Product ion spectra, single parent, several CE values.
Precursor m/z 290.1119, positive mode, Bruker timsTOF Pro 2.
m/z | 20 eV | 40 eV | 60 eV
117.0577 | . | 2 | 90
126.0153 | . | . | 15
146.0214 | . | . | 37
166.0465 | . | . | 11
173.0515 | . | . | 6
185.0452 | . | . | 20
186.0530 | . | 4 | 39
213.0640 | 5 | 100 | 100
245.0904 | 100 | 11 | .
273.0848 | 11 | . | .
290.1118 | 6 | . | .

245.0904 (C11H12F3N2O+) rules the low-energy spectrum, and 213.0640 (C10H8F3N2+) rules the high-energy one.
adduct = [M+H]+
formula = C12H14F3N3O2
smiles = COC1CC(C(N)=O)N(c2cc(C(F)(F)F)ccn2)C1
name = (2S,4S)-4-methoxy-1-[4-(trifluoromethyl)pyridin-2-yl]pyrrolidine-2-carboxamide
